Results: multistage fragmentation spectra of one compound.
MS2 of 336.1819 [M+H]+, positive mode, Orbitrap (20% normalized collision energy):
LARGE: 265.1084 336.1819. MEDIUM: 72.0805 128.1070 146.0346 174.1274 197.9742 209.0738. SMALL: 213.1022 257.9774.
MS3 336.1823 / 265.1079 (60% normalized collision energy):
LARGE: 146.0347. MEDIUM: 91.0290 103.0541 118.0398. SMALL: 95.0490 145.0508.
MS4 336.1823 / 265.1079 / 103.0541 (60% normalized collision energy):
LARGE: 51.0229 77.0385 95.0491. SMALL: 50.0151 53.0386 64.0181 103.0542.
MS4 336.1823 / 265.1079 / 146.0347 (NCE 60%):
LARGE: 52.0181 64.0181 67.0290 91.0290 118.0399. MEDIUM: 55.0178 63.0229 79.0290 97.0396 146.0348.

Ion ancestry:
C19H22N5O+, minus C4H9N gives C15H13N4O+, minus C7H6N4O gives C8H7+
C19H22N5O+, minus C4H9N gives C15H13N4O+, minus C8H9N gives C7H4N3O+
formula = C19H21N5O
smiles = O=C(NC(CN1CCCC1)c1ccccc1)c1cnn2ccncc12
